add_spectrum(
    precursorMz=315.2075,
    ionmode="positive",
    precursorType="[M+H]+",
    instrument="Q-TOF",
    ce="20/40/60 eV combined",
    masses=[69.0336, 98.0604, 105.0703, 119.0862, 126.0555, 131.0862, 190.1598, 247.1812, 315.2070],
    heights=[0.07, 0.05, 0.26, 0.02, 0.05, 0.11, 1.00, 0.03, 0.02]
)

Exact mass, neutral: 314.1994
What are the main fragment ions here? 190.1598 C13H20N+, 131.0862 C10H11+, 105.0703 C8H9+
Give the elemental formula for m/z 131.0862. C10H11+
Loss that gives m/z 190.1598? C6H7NO2
What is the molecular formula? C19H26N2O2
Compute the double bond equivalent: 8
Q: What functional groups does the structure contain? amide, benzene ring, piperidine
Proposed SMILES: Cc1ccc(CC2CCCN(C(=O)CNC(=O)C3CC3)C2)cc1
